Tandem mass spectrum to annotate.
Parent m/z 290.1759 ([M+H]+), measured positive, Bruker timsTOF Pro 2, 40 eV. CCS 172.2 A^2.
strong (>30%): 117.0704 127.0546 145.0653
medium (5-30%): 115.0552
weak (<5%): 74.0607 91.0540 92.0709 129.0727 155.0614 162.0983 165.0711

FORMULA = C17H23NO3
SMILES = O=C(NCC(O)COCC1CC1)C1CC1c1ccccc1
